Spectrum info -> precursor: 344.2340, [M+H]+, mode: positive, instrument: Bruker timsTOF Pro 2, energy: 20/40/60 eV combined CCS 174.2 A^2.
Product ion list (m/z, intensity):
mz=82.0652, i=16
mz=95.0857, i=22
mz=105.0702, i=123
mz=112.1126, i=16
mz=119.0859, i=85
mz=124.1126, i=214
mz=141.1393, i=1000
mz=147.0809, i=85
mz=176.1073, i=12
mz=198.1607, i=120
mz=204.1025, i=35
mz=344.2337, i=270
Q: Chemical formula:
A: C20H29N3O2
Q: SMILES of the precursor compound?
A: Cc1ccc(CCC(=O)NCC(=O)N2CCC3(CCNC3)CC2)cc1
